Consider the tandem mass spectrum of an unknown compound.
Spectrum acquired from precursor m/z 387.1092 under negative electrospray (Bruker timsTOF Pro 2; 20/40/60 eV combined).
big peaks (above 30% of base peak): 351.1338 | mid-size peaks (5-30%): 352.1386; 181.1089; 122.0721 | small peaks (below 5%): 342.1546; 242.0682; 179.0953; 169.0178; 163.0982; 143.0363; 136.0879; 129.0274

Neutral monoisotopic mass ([M+Cl]-): 387.1092 - 34.9694 = 352.1398 Da
How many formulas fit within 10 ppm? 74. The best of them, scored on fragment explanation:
C16H16N8O2 +0.5 ppm, 99%
C16H24N4OS2 +1.8 ppm, 99%
C14H26FN2O3PS +3.5 ppm, 99%
C15H20N4O6 +4.3 ppm, 98%
C15H21ClN6O2 -4.7 ppm, 98%
The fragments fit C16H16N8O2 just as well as C15H21ClN6O2, but the true formula is C15H21ClN6O2 (-4.7 ppm, RDBE 8).
Going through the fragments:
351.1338 C15H20ClN6O2-, loss of hydrogen chloride (ClH)
181.1089 C8H13N4O-, loss of C7H8Cl2N2O
122.0721 C6H8N3-, loss of C9H13Cl2N3O2
Match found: C15H21ClN6O2 / Cc1n[nH]c(C2CCC(CNC(=O)Cn3nc(C)c(Cl)c3C)O2)n1
Stereoisomers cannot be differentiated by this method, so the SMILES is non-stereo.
